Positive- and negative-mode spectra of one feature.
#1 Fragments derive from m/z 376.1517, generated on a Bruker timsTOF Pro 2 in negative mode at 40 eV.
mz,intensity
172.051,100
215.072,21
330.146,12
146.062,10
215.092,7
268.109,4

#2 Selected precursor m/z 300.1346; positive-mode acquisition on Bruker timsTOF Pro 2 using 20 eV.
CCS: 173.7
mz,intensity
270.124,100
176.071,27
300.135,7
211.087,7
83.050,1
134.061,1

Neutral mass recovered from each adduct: 331.1535 from 376.1517 as [M+HCOO]-; 331.1535 from 300.1346 as [M+H-CH3OH]+.
Q: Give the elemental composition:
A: C17H21N3O4
Q: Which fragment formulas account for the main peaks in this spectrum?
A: from the [M+HCOO]- precursor, 330.146 C17H20N3O4-, 268.109 C15H14N3O2-, 172.051 C9H6N3O-, 146.062 C9H8NO-
Q: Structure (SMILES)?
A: COC1(c2noc(-c3ccc(CNC(C)=O)cc3)n2)CCOCC1
Q: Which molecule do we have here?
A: N-({4-[3-(4-methoxyoxan-4-yl)-1,2,4-oxadiazol-5-yl]phenyl}methyl)acetamide
